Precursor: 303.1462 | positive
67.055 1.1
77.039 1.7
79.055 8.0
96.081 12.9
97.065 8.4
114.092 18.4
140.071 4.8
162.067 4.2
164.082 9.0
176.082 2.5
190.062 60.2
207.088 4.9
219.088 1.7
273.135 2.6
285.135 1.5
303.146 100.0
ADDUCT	[M+H]+
NEUTRAL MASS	302.1379
FORMULA	C15H18N4O3
FRAGMENTS	190.062 C9H8N3O2+; 164.082 C8H10N3O+; 114.092 C6H12NO+; 97.065 C6H9O+; 96.081 C6H10N+
SMILES	Cn1cc(NC(=O)N2CC3C(CO)C3C2)c(-c2ccco2)n1
INSTRUMENT	Bruker timsTOF Pro 2
COLLISION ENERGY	20 eV
